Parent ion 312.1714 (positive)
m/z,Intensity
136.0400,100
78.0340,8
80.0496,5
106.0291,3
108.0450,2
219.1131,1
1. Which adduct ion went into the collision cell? [M+H]+
2. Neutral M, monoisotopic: 311.1634
3. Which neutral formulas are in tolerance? C11H21N9S (+0.2 ppm), C10H23ClFN7O (+1.5 ppm), C18H21N3O2 (+2.4 ppm), C10H25N5O4S (+4.5 ppm); 24 CHNOPSFCl formulas within 10 ppm
4. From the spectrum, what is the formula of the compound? C18H21N3O2
5. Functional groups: amide; methoxy; aniline nitrogen; benzene ring; pyridine; piperidine
6. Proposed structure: COc1ncccc1C(=O)N1CCCC(Nc2ccccc2)C1
7. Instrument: Bruker timsTOF Pro 2
8. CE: 40 eV
9. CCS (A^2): 171.7
